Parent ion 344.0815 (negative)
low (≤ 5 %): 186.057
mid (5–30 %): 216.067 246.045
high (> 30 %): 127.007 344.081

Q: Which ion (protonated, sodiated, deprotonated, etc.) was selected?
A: [M-H]-
Q: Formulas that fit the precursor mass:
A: C17H16ClN3O3 (+2.2 ppm), C13H9F2N9O (-3.0 ppm), C15H13ClFN7 (-5.0 ppm), C11H15N5O8 (-9.5 ppm); 85 CHNOPSFCl formulas within 10 ppm
Q: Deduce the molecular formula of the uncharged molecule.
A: C17H16ClN3O3
Q: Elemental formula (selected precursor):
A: C17H15ClN3O3-
Q: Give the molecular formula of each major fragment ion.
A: 246.045 C12H9ClN3O-, 216.067 C12H10NO3-, 127.007 C5H4ClN2-
Q: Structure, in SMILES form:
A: c1cc(NC(=O)c2ccccc2NC(=O)C2CCOC2)ncc1Cl
Q: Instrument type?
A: Bruker timsTOF Pro 2
Q: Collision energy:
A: 20 eV
Q: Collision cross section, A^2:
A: 178.1
